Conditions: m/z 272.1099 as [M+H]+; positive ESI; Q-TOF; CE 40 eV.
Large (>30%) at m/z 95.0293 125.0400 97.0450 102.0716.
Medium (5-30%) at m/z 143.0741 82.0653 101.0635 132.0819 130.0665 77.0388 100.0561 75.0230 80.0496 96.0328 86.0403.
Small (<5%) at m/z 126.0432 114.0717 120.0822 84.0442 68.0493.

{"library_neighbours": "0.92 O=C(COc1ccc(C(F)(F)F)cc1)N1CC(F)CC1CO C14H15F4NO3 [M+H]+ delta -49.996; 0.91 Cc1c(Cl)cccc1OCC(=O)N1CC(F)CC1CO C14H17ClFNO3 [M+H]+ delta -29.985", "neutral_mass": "271.1020", "candidate_formulas": "C13H15F2NO3 (+2.3 ppm), C8H16ClF2N5O (+5.5 ppm), C7H16F2N5O2P (+6.1 ppm), C10H22ClNO3S (+6.4 ppm), C6H18FN7S2 (-8.4 ppm); 22 CHNOPSFCl formulas within 10 ppm", "formula": "C13H15F2NO3", "diagnostic_ions": "77.0388 = phenyl", "name": "1-[(2S,4S)-4-fluoro-2-(hydroxymethyl)pyrrolidin-1-yl]-2-(3-fluorophenoxy)ethan-1-one", "smiles": "O=C(COc1cccc(F)c1)N1CC(F)CC1CO"}
